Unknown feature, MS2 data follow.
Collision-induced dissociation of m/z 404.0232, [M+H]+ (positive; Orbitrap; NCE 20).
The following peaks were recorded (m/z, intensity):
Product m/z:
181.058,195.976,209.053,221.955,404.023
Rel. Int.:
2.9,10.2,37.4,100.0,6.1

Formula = C15H13BrF3N3O2
Groups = amide; lactam; benzene ring; indole; trifluoromethyl; aryl bromide
Smiles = O=C(NC1CCN(CC(F)(F)F)C1=O)c1[nH]c2ccccc2c1Br
